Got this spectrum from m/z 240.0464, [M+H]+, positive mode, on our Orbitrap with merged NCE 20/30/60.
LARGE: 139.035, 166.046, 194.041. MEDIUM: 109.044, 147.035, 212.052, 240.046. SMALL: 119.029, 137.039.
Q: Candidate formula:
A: C11H7F2NO3
Q: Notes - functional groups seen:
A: carboxylic acid, benzene ring, aryl fluoride
Q: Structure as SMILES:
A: O=C(O)Cc1coc(-c2ccc(F)c(F)c2)n1
Q: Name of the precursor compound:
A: 2-[2-(3,4-difluorophenyl)-1,3-oxazol-4-yl]acetic acid
